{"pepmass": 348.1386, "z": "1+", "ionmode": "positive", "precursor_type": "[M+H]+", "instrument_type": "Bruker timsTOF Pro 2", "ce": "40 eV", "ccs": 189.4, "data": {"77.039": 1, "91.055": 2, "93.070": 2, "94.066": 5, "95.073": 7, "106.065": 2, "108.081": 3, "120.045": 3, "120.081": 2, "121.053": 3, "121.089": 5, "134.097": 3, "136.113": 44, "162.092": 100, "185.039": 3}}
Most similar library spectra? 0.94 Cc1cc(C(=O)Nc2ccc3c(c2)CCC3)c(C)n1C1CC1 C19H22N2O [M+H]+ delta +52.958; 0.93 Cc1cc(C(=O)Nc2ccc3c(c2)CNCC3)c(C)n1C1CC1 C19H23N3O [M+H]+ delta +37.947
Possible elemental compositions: C17H18F5NO (+1.3 ppm), C17H21N3O3S (+2.8 ppm), C13H21N3O8 (-4.4 ppm); 72 CHNOPSFCl formulas within 10 ppm
Formula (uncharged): C17H21N3O3S
Annotate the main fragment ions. 162.092 C10H12NO+, 136.113 C9H14N+, 121.089 C8H11N+, 95.073 C6H9N+, 94.066 C6H8N+
Fragment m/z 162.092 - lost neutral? C7H10N2O2S
In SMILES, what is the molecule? Cc1cc(C(=O)Nc2ccc(CS(N)(=O)=O)cc2)c(C)n1C1CC1
